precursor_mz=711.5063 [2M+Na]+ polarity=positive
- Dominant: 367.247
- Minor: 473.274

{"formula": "C20H32N4O", "fragments": "367.247 C20H32N4NaO+", "instrument": "Bruker timsTOF Pro 2", "collision_energy": "40 eV", "ccs": "258.2"}
